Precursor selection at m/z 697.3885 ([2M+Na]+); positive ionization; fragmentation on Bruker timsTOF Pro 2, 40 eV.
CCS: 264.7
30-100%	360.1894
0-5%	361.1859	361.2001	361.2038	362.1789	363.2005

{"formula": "C17H27N3O4", "precursor_ion": "C34H54N6NaO8+", "fragments": "360.1894 C17H27N3NaO4+"}
